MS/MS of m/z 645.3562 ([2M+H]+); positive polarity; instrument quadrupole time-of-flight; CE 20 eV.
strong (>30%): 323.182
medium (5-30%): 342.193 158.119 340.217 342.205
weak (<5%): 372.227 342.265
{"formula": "C14H22N6O3", "smiles": "O=C(NCc1nnnn1C1CC1)N1CCOC(C2CCCO2)C1"}
